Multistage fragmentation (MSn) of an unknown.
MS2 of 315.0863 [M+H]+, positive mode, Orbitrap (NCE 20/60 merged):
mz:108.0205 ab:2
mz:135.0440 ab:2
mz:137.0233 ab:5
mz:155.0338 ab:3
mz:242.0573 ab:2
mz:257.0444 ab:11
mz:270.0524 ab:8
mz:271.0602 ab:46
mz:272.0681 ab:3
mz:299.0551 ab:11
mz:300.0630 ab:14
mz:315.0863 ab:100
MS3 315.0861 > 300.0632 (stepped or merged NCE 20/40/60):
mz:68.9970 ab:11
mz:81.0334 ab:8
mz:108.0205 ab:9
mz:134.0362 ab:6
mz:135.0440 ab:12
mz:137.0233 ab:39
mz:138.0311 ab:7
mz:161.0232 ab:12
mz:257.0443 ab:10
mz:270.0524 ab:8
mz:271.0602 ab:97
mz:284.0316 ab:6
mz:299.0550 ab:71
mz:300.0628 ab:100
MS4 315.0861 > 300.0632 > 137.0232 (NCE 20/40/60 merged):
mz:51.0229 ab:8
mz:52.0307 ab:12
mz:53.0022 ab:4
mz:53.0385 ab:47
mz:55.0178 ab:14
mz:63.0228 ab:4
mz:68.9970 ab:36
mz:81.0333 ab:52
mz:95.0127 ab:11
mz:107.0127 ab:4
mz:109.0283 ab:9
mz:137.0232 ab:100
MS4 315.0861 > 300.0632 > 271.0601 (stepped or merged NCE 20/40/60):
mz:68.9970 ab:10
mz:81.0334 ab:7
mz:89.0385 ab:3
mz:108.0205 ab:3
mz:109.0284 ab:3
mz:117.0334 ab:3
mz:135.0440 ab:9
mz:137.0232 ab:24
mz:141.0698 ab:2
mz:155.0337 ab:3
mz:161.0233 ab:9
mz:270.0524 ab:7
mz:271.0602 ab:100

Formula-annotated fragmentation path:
C17H15O6+ -(CH3)-> C16H12O6+ -(CHO)-> C15H11O5+
Proposed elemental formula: C17H14O6
What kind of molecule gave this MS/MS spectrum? Flavonoids
Top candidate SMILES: COc1cc(OC)c2c(=O)cc(-c3ccc(O)c(O)c3)oc2c1
Library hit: 5,7-Dimethoxyluteolin
